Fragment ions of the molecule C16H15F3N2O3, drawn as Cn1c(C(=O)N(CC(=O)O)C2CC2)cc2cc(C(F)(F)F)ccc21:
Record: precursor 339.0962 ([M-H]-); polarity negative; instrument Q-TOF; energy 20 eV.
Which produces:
mz,intensity
96.045,8
184.037,22
198.053,83
212.069,8
238.084,3
255.074,4
265.095,5
267.111,87
277.095,3
293.089,3
295.106,99
339.095,100
CCS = 177.9
